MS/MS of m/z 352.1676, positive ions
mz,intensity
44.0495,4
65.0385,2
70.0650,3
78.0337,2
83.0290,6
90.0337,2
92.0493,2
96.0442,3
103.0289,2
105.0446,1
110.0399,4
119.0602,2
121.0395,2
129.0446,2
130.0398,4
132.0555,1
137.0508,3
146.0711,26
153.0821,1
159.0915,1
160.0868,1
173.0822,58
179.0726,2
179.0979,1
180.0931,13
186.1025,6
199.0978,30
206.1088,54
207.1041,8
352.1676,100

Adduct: [M+H]+
Candidate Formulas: C18H18FN7 (-1.3 ppm), C16H27ClFNO4 (-2.7 ppm), C11H24F3N3O6 (-4.0 ppm); 26 CHNOPSFCl formulas within 5 ppm
Formula: C18H18FN7
Smiles: Fc1c(C2CC2)ncnc1N1CCN(c2ncnc3cnccc23)CC1
Instrument: Orbitrap ID-X, MSn scans merged into one pseudo-MS2
Collision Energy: NCE 15/20/40/45/60 merged
